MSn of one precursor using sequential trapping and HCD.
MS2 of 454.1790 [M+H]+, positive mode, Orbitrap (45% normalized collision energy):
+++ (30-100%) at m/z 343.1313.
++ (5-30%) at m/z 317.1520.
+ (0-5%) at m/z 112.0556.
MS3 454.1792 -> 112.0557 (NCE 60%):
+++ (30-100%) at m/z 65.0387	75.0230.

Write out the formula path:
C25H21FN7O+ -(C19H14N6O)-> C6H7FN+
formula	C25H20FN7O
smiles	Cn1cc(-c2ccc3c(Nc4cccc(NC(=O)Nc5cccc(F)c5)c4)ncnc3c2)cn1
name	SP-96
